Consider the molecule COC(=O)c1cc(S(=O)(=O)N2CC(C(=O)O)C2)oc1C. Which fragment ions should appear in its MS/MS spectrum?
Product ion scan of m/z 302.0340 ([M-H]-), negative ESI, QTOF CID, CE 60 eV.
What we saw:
s (> 30 %): m/z 63.961 [O2S-]	64.969 [HO2S-]	94.030
m (5–30 %): m/z 65.002 [C4HO-]	80.026 [C5H4O-]	139.040 [C7H7O3-]
CCS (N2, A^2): 170.4
